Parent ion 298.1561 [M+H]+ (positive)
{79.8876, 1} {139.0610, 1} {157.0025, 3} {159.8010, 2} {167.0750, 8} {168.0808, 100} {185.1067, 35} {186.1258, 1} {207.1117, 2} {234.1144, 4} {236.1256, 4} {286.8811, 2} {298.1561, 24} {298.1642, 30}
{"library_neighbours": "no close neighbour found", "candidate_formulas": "C16H24ClNO2 (-2.5 ppm), C17H19N3O2 (+3.7 ppm), C9H24ClN7S (-4.8 ppm), C12H19F4N3O (+8.1 ppm); 22 CHNOPSFCl formulas within 10 ppm", "formula": "C17H19N3O2", "fragments": "234.1144 C16H14N2+, 185.1067 C12H13N2+, 168.0808 C12H10N+", "name": "(2R,4R)-4-hydroxy-N-{[3-(pyridin-2-yl)phenyl]methyl}pyrrolidine-2-carboxamide", "smiles": "O=C(NCc1cccc(-c2ccccn2)c1)C1CC(O)CN1", "instrument": "Bruker timsTOF Pro 2", "collision_energy": "20/40/60 eV combined", "ccs": "237.7"}
